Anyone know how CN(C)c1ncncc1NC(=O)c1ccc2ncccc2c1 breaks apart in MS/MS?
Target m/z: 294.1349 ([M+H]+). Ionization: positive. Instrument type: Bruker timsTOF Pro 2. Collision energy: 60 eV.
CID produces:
128.0500	999	C9H6N+
101.0390	227
123.0671	223	C5H7N4+
96.0560	186	C4H6N3+
109.0640	126
156.0456	112	C10H6NO+
167.0605	108
77.0390	84	C6H5+
Collision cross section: 173.5
